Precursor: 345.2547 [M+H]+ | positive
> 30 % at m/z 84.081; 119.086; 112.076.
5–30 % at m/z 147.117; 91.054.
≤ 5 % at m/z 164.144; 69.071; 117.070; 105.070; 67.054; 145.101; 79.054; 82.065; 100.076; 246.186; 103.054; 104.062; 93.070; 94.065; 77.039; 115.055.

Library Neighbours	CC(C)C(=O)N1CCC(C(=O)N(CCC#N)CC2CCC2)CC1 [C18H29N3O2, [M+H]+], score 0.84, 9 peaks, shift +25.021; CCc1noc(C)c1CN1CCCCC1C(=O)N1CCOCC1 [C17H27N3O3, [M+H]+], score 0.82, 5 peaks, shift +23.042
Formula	C21H32N2O2
Smiles	C(CCc1ccc(C)cc1C)NC(=O)C1CCCN(C(=O)C(C)C)C1
Instrument	Bruker timsTOF Pro 2
Collision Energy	60 eV
Ccs	184.2
